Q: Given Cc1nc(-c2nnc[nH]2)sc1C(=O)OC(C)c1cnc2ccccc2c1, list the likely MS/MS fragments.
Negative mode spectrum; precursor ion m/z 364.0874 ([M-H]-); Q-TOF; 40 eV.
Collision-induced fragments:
TALL, above 30% of base peak: 93.0208
MEDIUM, 5-30%: 209.0143, 165.0242
CCS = 196.5
